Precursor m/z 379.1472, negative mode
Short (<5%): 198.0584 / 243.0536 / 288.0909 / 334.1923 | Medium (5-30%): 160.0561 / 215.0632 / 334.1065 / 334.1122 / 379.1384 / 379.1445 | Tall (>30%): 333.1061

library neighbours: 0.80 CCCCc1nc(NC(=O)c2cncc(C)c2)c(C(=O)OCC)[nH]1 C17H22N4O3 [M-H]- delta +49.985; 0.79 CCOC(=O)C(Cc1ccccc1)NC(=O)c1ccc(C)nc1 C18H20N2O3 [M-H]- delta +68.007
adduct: [M-H]-
candidate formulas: C10H24F3N6O4P (-1.0 ppm), C22H21FN2O3 (+2.3 ppm), C19H25ClF4O (+3.9 ppm), C22H21F5 (-4.9 ppm); 104 CHNOPSFCl formulas within 10 ppm
formula: C22H21FN2O3
smiles: c1(CC(NC(=O)c2cc(C)nc3cc(F)ccc23)C(=O)OCC)ccccc1
instrument: Bruker timsTOF Pro 2
collision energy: 20 eV
ccs: 208.7
